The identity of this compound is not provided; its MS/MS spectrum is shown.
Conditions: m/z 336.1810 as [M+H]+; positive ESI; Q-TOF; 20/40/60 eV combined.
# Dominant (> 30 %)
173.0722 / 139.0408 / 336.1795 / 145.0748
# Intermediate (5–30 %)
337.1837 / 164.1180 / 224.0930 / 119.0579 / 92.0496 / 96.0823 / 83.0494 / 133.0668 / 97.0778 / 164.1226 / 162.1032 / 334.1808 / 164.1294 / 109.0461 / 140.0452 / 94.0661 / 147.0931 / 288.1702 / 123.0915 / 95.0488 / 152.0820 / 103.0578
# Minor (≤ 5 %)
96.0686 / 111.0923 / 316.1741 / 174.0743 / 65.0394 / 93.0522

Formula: C19H21N5O
Rdbe: 12
Smiles: Cc1cccn2cc(CC(=O)Nc3ccc(N4CCCC4)cn3)nc12
Name: 2-{8-methylimidazo[1,2-a]pyridin-2-yl}-N-[5-(pyrrolidin-1-yl)pyridin-2-yl]acetamide
